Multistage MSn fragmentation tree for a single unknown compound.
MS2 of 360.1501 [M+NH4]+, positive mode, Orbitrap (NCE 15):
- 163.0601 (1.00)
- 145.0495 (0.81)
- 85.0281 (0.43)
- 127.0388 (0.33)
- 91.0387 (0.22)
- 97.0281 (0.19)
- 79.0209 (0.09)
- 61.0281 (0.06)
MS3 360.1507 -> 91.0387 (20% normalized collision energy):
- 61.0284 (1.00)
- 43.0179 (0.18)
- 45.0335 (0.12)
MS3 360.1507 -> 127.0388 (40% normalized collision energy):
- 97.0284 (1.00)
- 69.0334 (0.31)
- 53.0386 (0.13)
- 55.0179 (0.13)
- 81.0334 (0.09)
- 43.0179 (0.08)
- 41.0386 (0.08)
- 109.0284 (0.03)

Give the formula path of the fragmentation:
C12H26NO11+ -(C9H19NO8)-> C3H7O3+
C12H26NO11+ -(C6H19NO8)-> C6H7O3+
1. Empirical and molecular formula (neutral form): C12H22O11
2. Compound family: Lipids and lipid-like molecules > Fatty Acyls > Fatty acyl glycosides
3. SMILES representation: O=CC(O)C(O)C(O)C(O)COC1OC(CO)C(O)C(O)C1O
4. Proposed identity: Melibiose, pure
